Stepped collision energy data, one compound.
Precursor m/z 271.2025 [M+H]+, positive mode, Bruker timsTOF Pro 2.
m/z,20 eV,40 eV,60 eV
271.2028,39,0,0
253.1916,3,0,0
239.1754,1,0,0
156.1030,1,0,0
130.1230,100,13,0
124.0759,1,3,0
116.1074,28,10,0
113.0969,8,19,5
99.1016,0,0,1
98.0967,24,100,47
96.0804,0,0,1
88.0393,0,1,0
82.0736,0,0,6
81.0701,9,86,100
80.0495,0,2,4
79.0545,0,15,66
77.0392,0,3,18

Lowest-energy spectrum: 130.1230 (C7H16NO+) on top. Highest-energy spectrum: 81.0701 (C6H9+) on top.
FRAGMENTS: 130.1230 C7H16NO+; 116.1074 C6H14NO+; 113.0969 C7H13O+; 98.0967 C6H12N+; 81.0701 C6H9+; 79.0545 C6H7+; 77.0392 C6H5+
FORMULA: C14H26N2O3
SMILES: C1(OC)CCCC(NC(=O)NCC2CCC(O)C2)C1
NAME: 3-[(3-hydroxycyclopentyl)methyl]-1-(3-methoxycyclohexyl)urea
